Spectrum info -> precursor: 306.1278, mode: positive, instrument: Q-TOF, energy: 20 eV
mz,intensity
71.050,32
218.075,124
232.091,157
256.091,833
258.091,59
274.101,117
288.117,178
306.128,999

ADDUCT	[M+H]+
FORMULA	C15H19N3O2S
SMILES	COCC(O)CSc1n[nH]c(-c2ccc3c(c2)CCC3)n1
